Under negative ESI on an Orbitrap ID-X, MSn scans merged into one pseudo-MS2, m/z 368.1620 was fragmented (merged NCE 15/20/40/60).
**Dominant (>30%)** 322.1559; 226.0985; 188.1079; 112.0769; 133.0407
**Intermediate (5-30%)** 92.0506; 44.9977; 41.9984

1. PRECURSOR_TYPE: [M+HCOO]-
2. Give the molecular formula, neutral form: C19H21N3O2
3. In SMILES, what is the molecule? Cc1ccnc(NC(=O)c2cccc(NC(=O)C3CCCC3)c2)c1
